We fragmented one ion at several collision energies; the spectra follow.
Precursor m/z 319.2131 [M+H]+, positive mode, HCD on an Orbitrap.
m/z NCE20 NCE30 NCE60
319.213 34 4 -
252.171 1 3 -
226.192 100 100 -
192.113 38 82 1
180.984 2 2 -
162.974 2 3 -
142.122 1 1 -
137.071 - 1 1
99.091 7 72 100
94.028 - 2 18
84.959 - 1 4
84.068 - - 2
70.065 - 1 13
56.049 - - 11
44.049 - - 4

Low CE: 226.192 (C12H24N3O+) most intense. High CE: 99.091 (C5H11N2+) most intense.
1. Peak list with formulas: 226.192 C12H24N3O+; 192.113 C10H14N3O+; 99.091 C5H11N2+; 94.028 C5H4NO+; 70.065 C4H8N+; 56.049 C3H6N+
2. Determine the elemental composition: C17H26N4O2
3. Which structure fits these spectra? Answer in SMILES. CC1CCCCN1C(=O)CN1CCN(C(=O)c2ccc[nH]2)CC1
